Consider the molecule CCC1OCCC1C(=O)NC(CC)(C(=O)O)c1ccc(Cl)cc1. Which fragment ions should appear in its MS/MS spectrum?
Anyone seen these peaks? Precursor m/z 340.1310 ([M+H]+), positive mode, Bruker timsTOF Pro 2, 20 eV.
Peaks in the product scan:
strong (>30%): 127.076 [C7H11O2+] 141.011 [C7H6ClO+] 144.102 [C7H14NO2+] 168.058 [C9H11ClN+] 197.037 [C10H10ClO2+]
medium (5-30%): 169.042 [C9H10ClO+] 214.064 [C10H13ClNO2+] 294.126 [C16H21ClNO2+] 340.131 [C17H23ClNO4+]
weak (<5%): 99.081 [C6H11O+] 125.016 [C7H6Cl+] 153.047 [C9H10Cl+]
